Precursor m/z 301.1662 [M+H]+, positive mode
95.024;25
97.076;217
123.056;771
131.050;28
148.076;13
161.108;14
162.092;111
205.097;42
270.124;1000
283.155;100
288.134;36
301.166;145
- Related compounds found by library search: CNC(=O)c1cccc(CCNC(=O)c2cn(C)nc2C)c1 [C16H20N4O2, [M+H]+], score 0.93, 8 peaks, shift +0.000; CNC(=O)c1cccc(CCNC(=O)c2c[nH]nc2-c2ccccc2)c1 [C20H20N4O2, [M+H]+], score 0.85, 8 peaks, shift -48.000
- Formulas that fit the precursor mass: C16H20N4O2 (+1.0 ppm), C11H23F3N4S (-2.1 ppm), C13H21FN4O3 (-2.8 ppm), C8H24N6O4S (+3.2 ppm); 27 CHNOPSFCl formulas within 10 ppm
- Proposed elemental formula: C16H20N4O2
- Label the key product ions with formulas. 283.155 C16H19N4O+; 270.124 C15H16N3O2+; 162.092 C10H12NO+; 123.056 C6H7N2O+; 97.076 C5H9N2+
- Detected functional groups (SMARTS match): amide, benzene ring, pyrazole
- Please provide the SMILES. CCn1cc(C(=O)NCCc2cccc(C(=O)NC)c2)cn1
- Instrument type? Bruker timsTOF Pro 2
- Collision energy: 20 eV
- CCS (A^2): 167.6
